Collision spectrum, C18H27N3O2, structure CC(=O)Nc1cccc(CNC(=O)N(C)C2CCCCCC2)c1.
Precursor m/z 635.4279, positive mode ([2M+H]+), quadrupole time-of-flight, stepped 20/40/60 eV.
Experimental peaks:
97.102 3 C7H13+
128.144 10 C8H18N+
148.076 21 C9H10NO+
165.103 24 C9H13N2O+
191.082 3 C10H11N2O2+
222.124 24 C11H16N3O2+
318.219 100 C18H28N3O2+
CCS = 251.8
